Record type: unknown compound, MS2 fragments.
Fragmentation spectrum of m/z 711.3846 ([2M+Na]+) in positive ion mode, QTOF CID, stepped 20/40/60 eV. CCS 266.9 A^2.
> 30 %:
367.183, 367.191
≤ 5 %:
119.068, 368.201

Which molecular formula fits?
C17H24N6O2
What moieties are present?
amide, piperazine, pyrazole, pyrimidine
Structure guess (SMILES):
n1c(OCC)ccnc1N1CCN(C(=O)CCc2cnn(C)c2)CC1
